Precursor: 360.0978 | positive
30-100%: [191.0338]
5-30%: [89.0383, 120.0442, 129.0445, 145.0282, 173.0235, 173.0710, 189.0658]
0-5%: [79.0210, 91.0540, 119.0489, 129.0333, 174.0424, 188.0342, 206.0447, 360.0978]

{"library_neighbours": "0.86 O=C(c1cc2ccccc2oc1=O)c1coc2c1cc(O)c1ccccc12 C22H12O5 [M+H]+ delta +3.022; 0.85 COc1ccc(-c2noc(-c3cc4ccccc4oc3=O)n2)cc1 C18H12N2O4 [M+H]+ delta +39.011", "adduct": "[M+H]+", "formula": "C20H13N3O4", "precursor_ion": "C20H14N3O4+", "fragments": "145.0282 C9H5O2+, 120.0442 C7H6NO+, 119.0489 C8H7O+", "smiles": "CCc1nc2cc(-c3noc(-c4cc5ccccc5oc4=O)n3)ccc2o1", "name": "3-[3-(2-ethyl-1,3-benzoxazol-5-yl)-1,2,4-oxadiazol-5-yl]-2H-chromen-2-one", "instrument": "Orbitrap ID-X", "collision_energy": "NCE 60%"}
